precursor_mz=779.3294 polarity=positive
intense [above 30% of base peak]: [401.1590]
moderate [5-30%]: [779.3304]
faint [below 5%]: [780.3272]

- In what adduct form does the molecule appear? [2M+Na]+
- Mass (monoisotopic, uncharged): 378.1692
- Give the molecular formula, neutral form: C21H22N4O3
- Instrument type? Bruker timsTOF Pro 2
- Energy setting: 20 eV
- Collision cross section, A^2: 271.4
